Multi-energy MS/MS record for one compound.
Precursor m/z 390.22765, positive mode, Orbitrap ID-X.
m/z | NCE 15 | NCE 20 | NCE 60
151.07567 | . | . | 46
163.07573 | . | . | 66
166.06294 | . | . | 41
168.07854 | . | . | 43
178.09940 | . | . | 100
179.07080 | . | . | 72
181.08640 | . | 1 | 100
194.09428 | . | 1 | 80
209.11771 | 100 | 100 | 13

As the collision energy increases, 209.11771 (C12H17O3+) gives way to 181.08640 (C10H13O3+) as the dominant ion.
{"adduct": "[M+NH4]+", "fragments": "209.11771 C12H17O3+; 194.09428 C11H14O3+; 181.08640 C10H13O3+; 179.07080 C10H11O3+; 178.09940 C11H14O2+; 168.07854 C9H12O3+; 166.06294 C9H10O3+; 163.07573 C10H11O2+", "formula": "C22H28O5", "class": "Benzenoids > Benzene and substituted derivatives > Phenylpropanes", "smiles": "C=CCc1ccc(OC(C)Cc2cc(OC)c(OC)c(OC)c2)c(OC)c1"}
